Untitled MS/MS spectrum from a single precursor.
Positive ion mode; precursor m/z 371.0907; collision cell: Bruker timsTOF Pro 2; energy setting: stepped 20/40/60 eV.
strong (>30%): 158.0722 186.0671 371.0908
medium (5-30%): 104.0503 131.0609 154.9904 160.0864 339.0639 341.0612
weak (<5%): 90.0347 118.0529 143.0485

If [M+H]+ is correct, the neutral compound is 371.0907 - 1.0073 = 370.0834 Da.
Taking C18H15ClN4O3 from the 155 candidates at 10 ppm (+0.4 ppm error, RDBE 13).
Assigned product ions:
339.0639 C17H12ClN4O2+, loss of methanol (CH4O)
160.0864 C9H10N3+, loss of C9H6ClNO3
154.9904 C7H4ClO2+, loss of C11H12N4O
104.0503 C7H6N+, loss of C11H10ClN3O3
90.0347 C6H4N+, loss of C12H12ClN3O3
Observed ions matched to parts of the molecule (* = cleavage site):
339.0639 *C(=O)c1ccc(NC(=O)c2cncc(-c3cnn(C)c3)c2)cc1Cl
160.0864 *c1cncc(-c2cnn(C)c2)c1
154.9904 *OC(=O)c1ccc(*)cc1Cl
Taken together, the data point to COC(=O)c1ccc(NC(=O)c2cncc(-c3cnn(C)c3)c2)cc1Cl (C18H15ClN4O3).
